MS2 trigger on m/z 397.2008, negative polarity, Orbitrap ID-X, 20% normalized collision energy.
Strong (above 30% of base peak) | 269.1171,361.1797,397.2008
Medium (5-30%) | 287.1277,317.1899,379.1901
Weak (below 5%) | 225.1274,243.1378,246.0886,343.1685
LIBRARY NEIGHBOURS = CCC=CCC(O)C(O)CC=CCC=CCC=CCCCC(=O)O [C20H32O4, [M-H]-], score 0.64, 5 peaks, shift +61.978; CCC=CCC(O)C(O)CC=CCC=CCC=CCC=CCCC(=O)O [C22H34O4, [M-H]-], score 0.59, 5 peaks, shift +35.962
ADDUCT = [M-H]-
FORMULA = C24H30O5
FRAGMENTS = 361.1797 C24H25O3-; 287.1277 C17H19O4-; 269.1171 C17H17O3-
RDBE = 10
CLASS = Fatty alcohols
NAME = beraprost
SMILES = OC(=O)CCCc1cccc2c1OC1CC(O)C(C=CC(O)C(C)CC#CC)C21
